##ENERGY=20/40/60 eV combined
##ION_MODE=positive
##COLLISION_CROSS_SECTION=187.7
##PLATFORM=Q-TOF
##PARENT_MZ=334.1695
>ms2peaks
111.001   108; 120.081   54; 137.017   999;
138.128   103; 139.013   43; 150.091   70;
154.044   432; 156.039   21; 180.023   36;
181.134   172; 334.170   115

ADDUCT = [M+H]+
NEUTRAL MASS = 333.1623
PRECURSOR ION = C16H24N5OS+
FRAGMENTS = 181.134 C10H17N2O+; 154.044 C6H8N3S+; 137.017 C6H5N2S+
FORMULA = C16H23N5OS
RDBE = 8
GROUPS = tertiary amine; urea; piperidine; imidazole; thiazole
SMILES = CN1C2CCCC1CC(NC(=O)NCc1cn3ccsc3n1)C2
NAME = 3-({imidazo[2,1-b][1,3]thiazol-6-yl}methyl)-1-{9-methyl-9-azabicyclo[3.3.1]nonan-3-yl}urea
